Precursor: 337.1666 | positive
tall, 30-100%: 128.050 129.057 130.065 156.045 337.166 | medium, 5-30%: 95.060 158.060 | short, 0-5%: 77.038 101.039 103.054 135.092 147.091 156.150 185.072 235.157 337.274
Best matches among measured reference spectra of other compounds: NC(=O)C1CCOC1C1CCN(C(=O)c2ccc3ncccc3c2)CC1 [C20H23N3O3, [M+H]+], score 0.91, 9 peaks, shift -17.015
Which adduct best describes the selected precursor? [M+H]+
Q: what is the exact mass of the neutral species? 336.1586
Anyone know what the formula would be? C19H20N4O2
Which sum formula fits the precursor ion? C19H21N4O2+
Top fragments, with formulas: 158.060 C10H8NO+, 156.045 C10H6NO+, 130.065 C9H8N+, 129.057 C9H7N+, 128.050 C9H6N+
Write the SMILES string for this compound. C1C(c2cnn(C)c2)C(CO)CN1C(=O)c1ccc2ncccc2c1
Instrument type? Bruker timsTOF Pro 2
Collision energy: 20/40/60 eV combined
Collision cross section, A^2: 189.7
